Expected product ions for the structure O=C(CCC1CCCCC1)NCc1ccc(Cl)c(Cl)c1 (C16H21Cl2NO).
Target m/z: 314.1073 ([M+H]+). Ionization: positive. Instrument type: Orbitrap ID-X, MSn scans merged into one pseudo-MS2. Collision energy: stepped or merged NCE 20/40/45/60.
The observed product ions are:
(314.107, 407) (158.976, 1000) (132.961, 43) (124.007, 112) (122.999, 301) (99.000, 89) (89.038, 328) (72.984, 119)
